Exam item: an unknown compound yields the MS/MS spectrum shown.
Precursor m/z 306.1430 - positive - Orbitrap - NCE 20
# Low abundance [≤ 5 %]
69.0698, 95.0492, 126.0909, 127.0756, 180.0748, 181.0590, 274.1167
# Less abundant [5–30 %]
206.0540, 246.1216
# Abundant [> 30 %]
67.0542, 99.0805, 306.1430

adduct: [M+H]+
neutral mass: 305.1351
precursor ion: C13H19F3N3O2+
fragments: 246.1216 C11H15F3N3+; 206.0540 C7H7F3N3O+; 180.0748 C6H9F3N3+; 99.0805 C6H11O+; 67.0542 C5H7+
formula: C13H18F3N3O2
rdbe: 5
groups: amide, methoxy, pyrazole, trifluoromethyl
smiles: COCC1(C(=O)Nc2c(C)c(C(F)(F)F)nn2C)CCC1
